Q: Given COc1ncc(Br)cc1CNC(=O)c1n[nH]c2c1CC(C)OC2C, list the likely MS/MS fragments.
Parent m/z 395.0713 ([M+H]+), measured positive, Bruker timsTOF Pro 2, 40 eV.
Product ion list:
over 30% at m/z 169.9606 [C6H5BrN+], 199.9711 [C7H7BrNO+].
5 to 30% at m/z 90.0340 [C6H4N+], 91.0424 [C6H5N+], 93.0582 [C6H7N+], 135.0560 [C7H7N2O+], 171.9759 [C6H7BrN+], 179.0823 [C9H11N2O2+].
up to 5% at m/z 92.0496 [C6H6N+].
